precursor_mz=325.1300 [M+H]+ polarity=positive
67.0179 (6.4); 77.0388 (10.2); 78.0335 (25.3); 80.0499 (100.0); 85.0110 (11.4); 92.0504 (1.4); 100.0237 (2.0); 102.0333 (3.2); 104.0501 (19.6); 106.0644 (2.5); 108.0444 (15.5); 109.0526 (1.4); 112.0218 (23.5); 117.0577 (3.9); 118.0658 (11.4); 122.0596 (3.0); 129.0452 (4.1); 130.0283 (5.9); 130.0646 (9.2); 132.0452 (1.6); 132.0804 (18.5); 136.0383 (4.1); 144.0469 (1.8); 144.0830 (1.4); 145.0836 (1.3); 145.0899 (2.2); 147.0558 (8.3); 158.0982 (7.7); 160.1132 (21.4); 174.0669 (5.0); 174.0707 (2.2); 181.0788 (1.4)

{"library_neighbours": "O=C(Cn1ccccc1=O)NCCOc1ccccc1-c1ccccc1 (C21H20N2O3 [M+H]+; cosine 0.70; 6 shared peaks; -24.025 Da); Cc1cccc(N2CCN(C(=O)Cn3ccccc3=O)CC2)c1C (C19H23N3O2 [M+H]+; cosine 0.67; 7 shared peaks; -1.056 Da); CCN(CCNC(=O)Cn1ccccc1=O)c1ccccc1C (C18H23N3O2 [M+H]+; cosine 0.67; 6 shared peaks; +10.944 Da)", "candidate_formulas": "C17H16N4O3 (+1.5 ppm), C11H22Cl2N6O (-1.5 ppm), C12H16F4N4O2 (+5.5 ppm), C14H20N4O3S (-8.9 ppm); 51 CHNOPSFCl formulas within 10 ppm", "formula": "C17H16N4O3", "fragments": "174.0669 C9H8N3O+; 147.0558 C8H7N2O+; 130.0283 C8H4NO+; 129.0452 C8H5N2+; 108.0444 C6H6NO+; 80.0499 C5H6N+; 78.0335 C5H4N+; 77.0388 C6H5+", "diagnostic_ions": "77.0388 = phenyl", "smiles": "CN(Cc1nc2ccccc2c(=O)[nH]1)C(=O)c1ccn(C)c(=O)c1", "name": "N,1-dimethyl-2-oxo-N-[(4-oxo-3,4-dihydroquinazolin-2-yl)methyl]-1,2-dihydropyridine-4-carboxamide", "instrument": "Bruker timsTOF Pro 2", "collision_energy": "60 eV", "ccs": "179.7"}
